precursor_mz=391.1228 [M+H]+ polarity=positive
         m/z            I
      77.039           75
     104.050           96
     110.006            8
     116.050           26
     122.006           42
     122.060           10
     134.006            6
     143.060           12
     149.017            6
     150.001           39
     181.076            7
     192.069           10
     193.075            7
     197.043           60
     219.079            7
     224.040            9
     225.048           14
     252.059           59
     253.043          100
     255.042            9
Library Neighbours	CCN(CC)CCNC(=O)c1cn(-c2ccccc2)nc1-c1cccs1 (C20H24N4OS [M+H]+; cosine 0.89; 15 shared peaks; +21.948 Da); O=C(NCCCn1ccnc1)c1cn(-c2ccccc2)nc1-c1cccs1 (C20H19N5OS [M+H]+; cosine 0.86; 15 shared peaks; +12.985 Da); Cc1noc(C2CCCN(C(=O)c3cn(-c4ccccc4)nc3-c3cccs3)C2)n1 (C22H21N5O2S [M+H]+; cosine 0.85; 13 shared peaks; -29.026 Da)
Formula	C21H18N4O2S
Precursor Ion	C21H19N4O2S+
Smiles	O=C(NCCn1ccccc1=O)c1cn(-c2ccccc2)nc1-c1cccs1
Instrument	Bruker timsTOF Pro 2
Collision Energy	60 eV
Ccs	198.1
